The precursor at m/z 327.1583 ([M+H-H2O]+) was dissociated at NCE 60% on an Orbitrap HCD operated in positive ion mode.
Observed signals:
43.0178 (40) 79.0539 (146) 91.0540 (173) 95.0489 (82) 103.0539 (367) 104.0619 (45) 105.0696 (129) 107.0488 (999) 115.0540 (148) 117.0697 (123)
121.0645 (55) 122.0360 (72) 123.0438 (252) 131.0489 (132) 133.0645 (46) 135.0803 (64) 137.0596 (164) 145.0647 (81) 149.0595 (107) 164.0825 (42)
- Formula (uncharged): C20H24O5
- Assign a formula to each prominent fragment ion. 123.0438 C7H7O2+; 107.0488 C7H7O+; 103.0539 C8H7+
